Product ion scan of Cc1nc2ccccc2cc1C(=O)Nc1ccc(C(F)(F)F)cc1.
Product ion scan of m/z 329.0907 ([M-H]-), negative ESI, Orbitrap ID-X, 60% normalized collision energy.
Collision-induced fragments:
large: 142.066 [C10H8N-]. medium: 41.998 [CNO-]; 160.037 [C7H5F3N-]; 166.010 [C8H2F2NO-]; 186.016. small: 146.004 [C8HFNO-].
